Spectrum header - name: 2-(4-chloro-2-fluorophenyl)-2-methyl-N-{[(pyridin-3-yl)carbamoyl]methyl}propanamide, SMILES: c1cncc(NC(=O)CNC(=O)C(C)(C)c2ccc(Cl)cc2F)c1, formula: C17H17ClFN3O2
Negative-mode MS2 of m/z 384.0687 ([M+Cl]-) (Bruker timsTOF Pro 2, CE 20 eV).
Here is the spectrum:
- 348.0913=12 <C17H16ClFN3O2->
- 328.0852=100 <C17H15ClN3O2->
- 208.0520=12
Ion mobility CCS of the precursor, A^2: 257.4
